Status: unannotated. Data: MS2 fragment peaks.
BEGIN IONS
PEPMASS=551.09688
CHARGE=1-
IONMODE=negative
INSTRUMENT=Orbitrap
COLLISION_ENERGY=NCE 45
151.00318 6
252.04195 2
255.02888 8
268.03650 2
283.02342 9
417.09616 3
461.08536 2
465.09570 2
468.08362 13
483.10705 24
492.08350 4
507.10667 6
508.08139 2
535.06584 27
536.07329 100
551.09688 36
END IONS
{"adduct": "[M-H]-", "formula": "C31H20O10", "smiles": "COc1ccc(-c2cc(=O)c3c(O)cc(O)cc3o2)cc1Oc1ccc(-c2cc(=O)c3c(O)cc(O)cc3o2)cc1", "name": "4'-O-Methylochnaflavone", "main_family": "Ochnaceae"}
